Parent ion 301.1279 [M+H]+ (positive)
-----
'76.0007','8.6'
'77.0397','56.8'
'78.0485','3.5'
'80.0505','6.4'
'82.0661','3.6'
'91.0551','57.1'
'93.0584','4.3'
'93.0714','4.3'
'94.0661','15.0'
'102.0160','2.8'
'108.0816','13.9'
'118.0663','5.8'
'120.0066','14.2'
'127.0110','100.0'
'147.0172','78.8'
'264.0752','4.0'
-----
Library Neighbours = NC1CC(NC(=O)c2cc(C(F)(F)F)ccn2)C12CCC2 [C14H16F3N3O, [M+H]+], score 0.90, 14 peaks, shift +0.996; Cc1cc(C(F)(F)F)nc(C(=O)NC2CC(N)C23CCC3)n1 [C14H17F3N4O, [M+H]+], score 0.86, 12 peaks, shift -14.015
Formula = C13H15F3N4O
Precursor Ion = C13H16F3N4O+
Fragments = 147.0172 C5H2F3N2+, 82.0661 C5H8N+
Smiles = NC1CC(NC(=O)c2cc(C(F)(F)F)ncn2)C12CCC2
Instrument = Bruker timsTOF Pro 2
Collision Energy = 60 eV
Ccs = 171.0
